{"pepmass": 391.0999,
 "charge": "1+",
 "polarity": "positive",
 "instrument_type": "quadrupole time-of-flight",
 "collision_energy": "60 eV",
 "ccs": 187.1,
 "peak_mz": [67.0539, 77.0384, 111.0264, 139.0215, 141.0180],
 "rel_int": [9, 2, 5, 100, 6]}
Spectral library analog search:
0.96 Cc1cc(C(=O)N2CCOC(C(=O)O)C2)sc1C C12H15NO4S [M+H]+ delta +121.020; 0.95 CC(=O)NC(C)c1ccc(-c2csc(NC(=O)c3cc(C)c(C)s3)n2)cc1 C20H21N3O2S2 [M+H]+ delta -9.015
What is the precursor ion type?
[M+H]+
Suggest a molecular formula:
C15H22N2O6S2
Propose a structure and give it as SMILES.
Cc1cc(C(=O)N2CCOC(CN(CC(=O)O)S(C)(=O)=O)C2)sc1C
